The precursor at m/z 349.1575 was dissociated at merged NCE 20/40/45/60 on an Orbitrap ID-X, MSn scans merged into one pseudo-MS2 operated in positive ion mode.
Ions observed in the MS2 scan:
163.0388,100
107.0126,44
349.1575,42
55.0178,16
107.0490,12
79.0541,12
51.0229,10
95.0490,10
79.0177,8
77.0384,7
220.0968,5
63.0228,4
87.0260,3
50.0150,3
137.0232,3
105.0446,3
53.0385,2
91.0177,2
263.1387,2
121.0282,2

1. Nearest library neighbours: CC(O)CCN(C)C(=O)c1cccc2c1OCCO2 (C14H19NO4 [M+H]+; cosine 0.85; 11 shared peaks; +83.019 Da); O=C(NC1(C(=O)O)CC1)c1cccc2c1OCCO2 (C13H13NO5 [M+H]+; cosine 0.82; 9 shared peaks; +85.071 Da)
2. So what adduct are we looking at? [M+H]+
3. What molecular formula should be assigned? C18H24N2O3S
4. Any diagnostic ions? 77.0384 = phenyl
5. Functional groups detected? amide, tertiary amine, thioether, benzene ring
6. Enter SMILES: O=C(c1cccc2c1OCCO2)N1CCCN(C2CCSC2)CC1
